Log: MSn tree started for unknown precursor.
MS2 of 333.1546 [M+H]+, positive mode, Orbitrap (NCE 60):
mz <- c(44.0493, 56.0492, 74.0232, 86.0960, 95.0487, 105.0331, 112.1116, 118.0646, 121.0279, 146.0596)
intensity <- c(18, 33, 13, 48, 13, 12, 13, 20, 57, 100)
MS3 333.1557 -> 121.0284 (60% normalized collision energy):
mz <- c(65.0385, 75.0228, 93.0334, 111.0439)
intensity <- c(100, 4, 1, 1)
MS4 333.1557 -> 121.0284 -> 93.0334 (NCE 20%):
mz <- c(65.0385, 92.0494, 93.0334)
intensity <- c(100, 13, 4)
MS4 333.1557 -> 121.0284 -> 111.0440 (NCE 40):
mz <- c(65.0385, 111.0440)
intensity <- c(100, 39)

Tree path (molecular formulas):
C16H21N4O4+ -(C9H16N4O2)-> C7H5O2+ -(CO)-> C6H5O+
FORMULA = C16H20N4O4
SMILES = CC(C)CC(NC(=O)C(C)n1nnc2ccccc2c1=O)C(=O)O
